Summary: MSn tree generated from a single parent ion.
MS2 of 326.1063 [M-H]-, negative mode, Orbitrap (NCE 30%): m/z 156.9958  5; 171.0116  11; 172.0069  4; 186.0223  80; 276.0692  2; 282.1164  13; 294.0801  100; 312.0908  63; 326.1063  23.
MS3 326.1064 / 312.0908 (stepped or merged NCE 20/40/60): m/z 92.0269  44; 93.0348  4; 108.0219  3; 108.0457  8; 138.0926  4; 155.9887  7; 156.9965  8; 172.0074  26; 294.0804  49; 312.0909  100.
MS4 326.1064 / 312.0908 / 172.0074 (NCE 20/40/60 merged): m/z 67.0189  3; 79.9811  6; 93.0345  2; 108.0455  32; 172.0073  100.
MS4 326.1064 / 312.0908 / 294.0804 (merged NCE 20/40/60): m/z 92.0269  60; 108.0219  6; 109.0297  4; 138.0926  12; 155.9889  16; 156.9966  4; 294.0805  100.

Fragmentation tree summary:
C15H20NO5S-, minus CH2 gives C14H18NO5S-, minus C8H12O2 gives C6H6NO3S-
C15H20NO5S-, minus CH2 gives C14H18NO5S-, minus H2O gives C14H16NO4S-
Formula: C15H21NO5S
Smiles: COc1cccc(S(=O)(=O)N2CCC(CCC(=O)O)CC2)c1
